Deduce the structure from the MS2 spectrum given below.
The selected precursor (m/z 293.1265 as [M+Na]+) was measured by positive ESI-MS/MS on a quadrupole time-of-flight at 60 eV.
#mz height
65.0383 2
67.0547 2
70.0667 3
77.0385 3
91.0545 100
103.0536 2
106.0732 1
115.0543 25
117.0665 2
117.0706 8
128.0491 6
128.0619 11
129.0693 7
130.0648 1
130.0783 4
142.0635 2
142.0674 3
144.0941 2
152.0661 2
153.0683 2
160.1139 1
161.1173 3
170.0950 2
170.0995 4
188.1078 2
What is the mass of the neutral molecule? 270.1368. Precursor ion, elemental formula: C16H18N2NaO2+. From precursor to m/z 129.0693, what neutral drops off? C6H9N2NaO2. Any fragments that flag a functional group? 91.0545 = benzyl/tropylium, 77.0385 = phenyl, 70.0667 = pyrrolinium (proline/pyrrolidine immonium). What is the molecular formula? C16H18N2O2. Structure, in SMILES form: Cc1cc(C(=O)N2CCCC2Cc2ccccc2)no1.
